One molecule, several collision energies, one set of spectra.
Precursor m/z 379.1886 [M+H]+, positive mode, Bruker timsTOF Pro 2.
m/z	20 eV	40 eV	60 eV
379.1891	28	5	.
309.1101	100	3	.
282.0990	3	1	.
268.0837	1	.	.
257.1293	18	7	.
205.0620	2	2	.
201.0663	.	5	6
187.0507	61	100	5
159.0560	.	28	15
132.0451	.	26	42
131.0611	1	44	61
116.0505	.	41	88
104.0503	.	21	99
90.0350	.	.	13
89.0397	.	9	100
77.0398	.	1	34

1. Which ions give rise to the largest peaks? 309.1101 C15H13N6O2+, 159.0560 C9H7N2O+, 131.0611 C8H7N2+
2. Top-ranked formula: C20H22N6O2
3. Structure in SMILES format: CC(C)(C)Cc1noc2nc(C3CC3)cc(-c3nc(-c4cnn(C)c4)no3)c12
